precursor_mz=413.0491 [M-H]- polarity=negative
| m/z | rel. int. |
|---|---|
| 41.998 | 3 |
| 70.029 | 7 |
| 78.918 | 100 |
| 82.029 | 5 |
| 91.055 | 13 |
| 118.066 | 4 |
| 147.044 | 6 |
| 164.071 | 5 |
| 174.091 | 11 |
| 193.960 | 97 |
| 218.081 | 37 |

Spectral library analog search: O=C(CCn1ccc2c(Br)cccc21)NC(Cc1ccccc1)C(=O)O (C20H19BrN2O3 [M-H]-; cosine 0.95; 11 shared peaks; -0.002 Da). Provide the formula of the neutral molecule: C20H19BrN2O3. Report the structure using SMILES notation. C(CC(=O)NC(Cc1ccccc1)C(=O)O)n1ccc2cc(Br)ccc21. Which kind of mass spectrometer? Orbitrap ID-X, MSn scans merged into one pseudo-MS2. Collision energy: NCE 20/30/40/60 merged.
